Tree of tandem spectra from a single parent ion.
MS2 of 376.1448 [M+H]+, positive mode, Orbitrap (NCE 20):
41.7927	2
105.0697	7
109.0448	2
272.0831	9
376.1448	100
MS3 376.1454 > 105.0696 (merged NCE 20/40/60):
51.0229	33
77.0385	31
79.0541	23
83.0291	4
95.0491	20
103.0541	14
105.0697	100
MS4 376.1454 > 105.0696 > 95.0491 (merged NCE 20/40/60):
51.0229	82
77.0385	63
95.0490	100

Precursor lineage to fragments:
C22H19FN3O2+ -(C14H10FN3O2)-> C8H9+
What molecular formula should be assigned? C22H18FN3O2. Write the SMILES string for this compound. O=c1c2ncccc2n(Cc2ccccc2F)c(=O)n1CCc1ccccc1.
